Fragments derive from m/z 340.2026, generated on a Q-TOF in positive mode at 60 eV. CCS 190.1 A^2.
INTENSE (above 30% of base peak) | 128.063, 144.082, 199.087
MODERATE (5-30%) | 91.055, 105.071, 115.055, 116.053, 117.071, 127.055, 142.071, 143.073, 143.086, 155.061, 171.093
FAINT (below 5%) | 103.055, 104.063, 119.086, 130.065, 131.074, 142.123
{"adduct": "[M+H]+", "candidate_formulas": "C12H27ClFN7O (+1.1 ppm), C20H25N3O2 (+1.9 ppm), C19H30ClNO2 (-3.5 ppm), C13H22FN9O (+6.5 ppm); 29 CHNOPSFCl formulas within 10 ppm", "formula": "C20H25N3O2", "smiles": "Cc1ccc(-c2cc(C(=O)N3CCC4(CCCOC4)C3)[nH]n2)cc1C"}
